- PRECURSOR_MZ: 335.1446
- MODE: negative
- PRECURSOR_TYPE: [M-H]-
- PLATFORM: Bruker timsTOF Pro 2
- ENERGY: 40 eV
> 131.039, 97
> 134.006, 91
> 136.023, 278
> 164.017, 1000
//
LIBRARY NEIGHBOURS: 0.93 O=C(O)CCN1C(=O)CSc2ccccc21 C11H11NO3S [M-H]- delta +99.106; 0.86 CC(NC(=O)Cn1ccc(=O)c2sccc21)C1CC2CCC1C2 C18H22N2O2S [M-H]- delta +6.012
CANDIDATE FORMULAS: C25H20O (+1.4 ppm), C17H24N2O3S (+3.3 ppm), C12H22F2N6OS (-7.5 ppm); 49 CHNOPSFCl formulas within 10 ppm
FORMULA: C17H24N2O3S
PRECURSOR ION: C17H23N2O3S-
FRAGMENTS: 164.017 C8H6NOS-, 136.023 C7H6NS-, 134.006 C7H4NS-, 131.039 C8H5NO-
SMILES: CC(C)C(C)(O)CNC(=O)CCN1C(=O)CSc2ccccc21
